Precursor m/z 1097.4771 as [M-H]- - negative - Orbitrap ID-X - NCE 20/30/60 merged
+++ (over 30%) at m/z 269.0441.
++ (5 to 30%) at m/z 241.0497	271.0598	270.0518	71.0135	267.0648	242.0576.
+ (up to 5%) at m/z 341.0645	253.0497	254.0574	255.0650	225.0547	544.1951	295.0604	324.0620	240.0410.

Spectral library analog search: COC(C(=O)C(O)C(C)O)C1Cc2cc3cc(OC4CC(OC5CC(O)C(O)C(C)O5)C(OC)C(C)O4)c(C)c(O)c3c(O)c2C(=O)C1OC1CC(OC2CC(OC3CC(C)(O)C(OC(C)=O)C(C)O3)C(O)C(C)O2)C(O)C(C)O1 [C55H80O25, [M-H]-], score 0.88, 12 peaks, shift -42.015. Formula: C53H78O24. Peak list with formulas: 71.0135 C3H3O2-. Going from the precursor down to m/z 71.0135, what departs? C50H74O22. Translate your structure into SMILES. O(C)C1C(C)OC(Oc2cc3cc4c(c(O)c3c(O)c2C)C(=O)C(OC2CC(OC3CC(OC5CC(C)(O)C(O)C(C)O5)C(O)C(C)O3)C(O)C(C)O2)C(C(OC)C(=O)C(O)C(C)O)C4)CC1OC1CC(O)C(O)C(C)O1.
